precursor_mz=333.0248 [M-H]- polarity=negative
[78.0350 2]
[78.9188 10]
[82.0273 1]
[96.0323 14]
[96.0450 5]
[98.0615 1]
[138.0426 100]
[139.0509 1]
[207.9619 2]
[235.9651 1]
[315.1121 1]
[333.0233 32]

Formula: C15H15BrN2O2
Precursor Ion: C15H14BrN2O2-
Fragments: 138.0426 C6H6N2O2-; 96.0450 C5H6NO-; 96.0323 C4H4N2O-; 78.9188 Br-
Diagnostic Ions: 78.9188 = bromide
Smiles: C1Cc2cc(Br)ccc2C1NC(=O)Cc1cc(C)on1
Name: N-(5-bromo-2,3-dihydro-1H-inden-1-yl)-2-(5-methyl-1,2-oxazol-3-yl)acetamide
Instrument: Bruker timsTOF Pro 2
Collision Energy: stepped 20/40/60 eV
Ccs: 172.9
